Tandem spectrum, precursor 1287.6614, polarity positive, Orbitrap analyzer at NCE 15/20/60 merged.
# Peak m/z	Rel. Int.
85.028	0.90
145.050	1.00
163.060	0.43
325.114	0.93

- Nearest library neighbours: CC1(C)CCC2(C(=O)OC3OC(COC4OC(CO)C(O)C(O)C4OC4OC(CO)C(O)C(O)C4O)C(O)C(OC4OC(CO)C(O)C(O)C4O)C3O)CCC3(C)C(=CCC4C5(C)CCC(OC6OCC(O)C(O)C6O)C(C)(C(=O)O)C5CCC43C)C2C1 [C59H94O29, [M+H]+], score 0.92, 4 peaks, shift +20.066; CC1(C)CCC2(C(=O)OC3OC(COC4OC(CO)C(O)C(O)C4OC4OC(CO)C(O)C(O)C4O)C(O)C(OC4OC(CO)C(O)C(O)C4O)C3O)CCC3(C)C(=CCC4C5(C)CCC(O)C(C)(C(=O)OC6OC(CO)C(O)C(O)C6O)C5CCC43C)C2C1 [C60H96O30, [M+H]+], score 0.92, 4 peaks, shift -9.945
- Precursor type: [M+H]+
- Chemical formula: C60H102O29
- Which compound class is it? Steroidal glycosides
- How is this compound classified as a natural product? Terpenoids; Triterpenoids
- Name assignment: Mogroside V
- SMILES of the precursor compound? CC(CCC(OC1OC(COC2OC(CO)C(O)C(O)C2O)C(O)C(O)C1OC1OC(CO)C(O)C(O)C1O)C(C)(C)O)C1CCC2(C)C3CC=C4C(CCC(OC5OC(COC6OC(CO)C(O)C(O)C6O)C(O)C(O)C5O)C4(C)C)C3(C)C(O)CC12C
- Which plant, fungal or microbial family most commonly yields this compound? Cucurbitaceae
